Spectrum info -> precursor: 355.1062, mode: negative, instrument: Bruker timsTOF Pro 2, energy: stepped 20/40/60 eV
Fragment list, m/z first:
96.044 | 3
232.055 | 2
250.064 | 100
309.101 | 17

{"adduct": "[M+HCOO]-", "formula": "C15H19ClN2O3", "precursor_ion": "C16H20ClN2O5-", "neutral_losses": "CH2O2 (formic acid from the adduct) to 309.101", "smiles": "Cc1ccc(Cl)cc1C(=O)N1CCCC(O)(CC(N)=O)C1"}
